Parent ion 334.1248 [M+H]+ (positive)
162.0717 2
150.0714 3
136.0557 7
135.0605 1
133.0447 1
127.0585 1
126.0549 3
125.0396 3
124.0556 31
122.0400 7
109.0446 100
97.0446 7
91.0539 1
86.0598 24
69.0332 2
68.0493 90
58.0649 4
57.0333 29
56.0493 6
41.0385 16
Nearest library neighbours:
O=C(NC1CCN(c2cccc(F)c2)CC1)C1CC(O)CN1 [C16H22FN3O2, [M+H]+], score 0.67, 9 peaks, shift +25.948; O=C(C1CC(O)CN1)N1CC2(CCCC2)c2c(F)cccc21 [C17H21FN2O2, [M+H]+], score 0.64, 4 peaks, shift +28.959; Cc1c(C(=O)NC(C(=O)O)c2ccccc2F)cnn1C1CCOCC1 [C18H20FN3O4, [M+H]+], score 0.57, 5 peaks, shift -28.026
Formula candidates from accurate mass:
C18H17F2NO3 (-0.4 ppm), C13H18ClF2N5O (+2.2 ppm), C15H18F3NO4 (-3.8 ppm), C10H24NO9P (-4.0 ppm); 32 CHNOPSFCl formulas within 5 ppm
Chemical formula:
C18H17F2NO3
Substructure-indicative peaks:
109.0446 = fluorobenzyl
In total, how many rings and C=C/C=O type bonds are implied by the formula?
10
Q: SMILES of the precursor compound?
OCC12COC(c3ccc(F)cc3)N1C(c1ccc(F)cc1)OC2
MS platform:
Orbitrap ID-X
Which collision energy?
NCE 60%
